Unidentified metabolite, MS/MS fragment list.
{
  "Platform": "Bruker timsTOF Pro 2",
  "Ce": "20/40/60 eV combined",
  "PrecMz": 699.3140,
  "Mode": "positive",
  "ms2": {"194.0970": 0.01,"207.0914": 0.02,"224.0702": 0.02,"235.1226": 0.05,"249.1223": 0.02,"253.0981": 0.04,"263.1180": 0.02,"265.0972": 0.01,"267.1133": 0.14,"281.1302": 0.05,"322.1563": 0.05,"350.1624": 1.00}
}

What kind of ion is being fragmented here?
[2M+H]+
What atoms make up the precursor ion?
C38H39N10O4+
Determine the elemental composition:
C19H19N5O2
Unsaturation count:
13
SMILES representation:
CCN1CC(=Cc2cnnn2C)c2nc3ccccc3c(C(=O)O)c2C1
